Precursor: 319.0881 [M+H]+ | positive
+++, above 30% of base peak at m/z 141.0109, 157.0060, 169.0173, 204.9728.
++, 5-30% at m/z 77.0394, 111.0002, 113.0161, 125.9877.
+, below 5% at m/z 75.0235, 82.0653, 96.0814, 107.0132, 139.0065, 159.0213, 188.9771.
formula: C13H19ClN2O3S
diagnostic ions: 77.0394 = phenyl
smiles: COc1ccc(S(=O)(=O)N2CCC(N)CC2C)cc1Cl
instrument: Bruker timsTOF Pro 2
collision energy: 40 eV
ccs: 174.9
